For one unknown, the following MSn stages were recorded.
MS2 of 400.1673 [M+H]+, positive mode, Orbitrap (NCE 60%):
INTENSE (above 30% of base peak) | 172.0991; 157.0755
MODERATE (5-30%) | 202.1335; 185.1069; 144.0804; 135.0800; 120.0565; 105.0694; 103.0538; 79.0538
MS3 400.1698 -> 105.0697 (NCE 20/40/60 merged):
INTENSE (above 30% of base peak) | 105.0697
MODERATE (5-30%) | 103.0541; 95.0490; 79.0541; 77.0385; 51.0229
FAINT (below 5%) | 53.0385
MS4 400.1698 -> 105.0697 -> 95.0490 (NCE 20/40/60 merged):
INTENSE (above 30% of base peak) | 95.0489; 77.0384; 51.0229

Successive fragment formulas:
C21H26N3O3S+ -(C13H17N3O3S)-> C8H9+
1. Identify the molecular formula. C21H25N3O3S
2. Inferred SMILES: COc1ccc(CCS(=O)(=O)NCCc2ccc(-c3ccnn3C)cc2)cc1
3. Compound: 2-(4-methoxyphenyl)-N-{2-[4-(1-methyl-1H-pyrazol-5-yl)phenyl]ethyl}ethane-1-sulfonamide
